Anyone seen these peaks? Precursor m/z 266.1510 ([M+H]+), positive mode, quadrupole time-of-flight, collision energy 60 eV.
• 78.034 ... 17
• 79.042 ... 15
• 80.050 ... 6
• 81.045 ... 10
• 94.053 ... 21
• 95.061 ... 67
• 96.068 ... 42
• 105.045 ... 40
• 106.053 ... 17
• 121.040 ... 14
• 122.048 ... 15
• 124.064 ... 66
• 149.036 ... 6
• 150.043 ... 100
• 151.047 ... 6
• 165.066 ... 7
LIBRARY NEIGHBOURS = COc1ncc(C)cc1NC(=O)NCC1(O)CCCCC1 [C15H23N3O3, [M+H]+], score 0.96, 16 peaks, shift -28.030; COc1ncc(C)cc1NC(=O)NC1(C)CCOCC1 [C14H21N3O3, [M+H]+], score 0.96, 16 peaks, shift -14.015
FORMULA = C13H19N3O3
FRAGMENTS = 150.043 C7H6N2O2+; 124.064 C6H8N2O+; 105.045 C6H5N2+; 96.068 C5H8N2+; 95.061 C5H7N2+
SMILES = COc1ncc(C)cc1NC(=O)NCC1CCCO1
